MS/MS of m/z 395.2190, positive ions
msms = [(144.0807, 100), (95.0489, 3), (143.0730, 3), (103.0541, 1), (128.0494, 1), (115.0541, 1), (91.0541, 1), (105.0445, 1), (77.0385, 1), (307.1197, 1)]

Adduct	[M+H]+
Candidate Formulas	C21H26N6O2 (0.0 ppm), C12H28FN10O2P (-0.3 ppm), C21H34N2OS2 (+1.2 ppm), C19H31N4O3P (-4.2 ppm); 33 CHNOPSFCl formulas within 5 ppm
Formula	C21H26N6O2
Smiles	Cn1cc(CNCC2CCN(c3ncc(C(=O)NO)cn3)CC2)c2ccccc21
Name	Quisinostat
Instrument	Orbitrap ID-X
Collision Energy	NCE 45%
